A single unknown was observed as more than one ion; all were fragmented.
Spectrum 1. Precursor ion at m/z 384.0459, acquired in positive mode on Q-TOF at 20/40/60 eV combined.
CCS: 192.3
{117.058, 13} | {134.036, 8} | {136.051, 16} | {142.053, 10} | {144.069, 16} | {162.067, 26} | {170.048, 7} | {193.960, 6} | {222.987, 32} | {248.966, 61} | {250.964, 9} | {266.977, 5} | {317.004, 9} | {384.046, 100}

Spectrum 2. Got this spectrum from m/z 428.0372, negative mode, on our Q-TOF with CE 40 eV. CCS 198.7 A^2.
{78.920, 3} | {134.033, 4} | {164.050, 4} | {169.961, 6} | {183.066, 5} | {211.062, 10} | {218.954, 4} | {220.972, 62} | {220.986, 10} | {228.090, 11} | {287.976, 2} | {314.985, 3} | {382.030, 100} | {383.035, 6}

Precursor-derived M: 383.0386 from 384.0459 as [M+H]+, 383.0390 from 428.0372 as [M+HCOO]-.
1. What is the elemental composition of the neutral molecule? C17H14BrN5O
2. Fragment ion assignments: from the [M+HCOO]- precursor, 382.030 C17H13BrN5O-, 228.090 C11H10N5O-, 220.972 C9H6BrN2-, 211.062 C11H7N4O-
3. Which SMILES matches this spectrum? O=C(Nc1cnc(C2CC2)nc1)c1cn(-c2ccc(Br)cc2)cn1
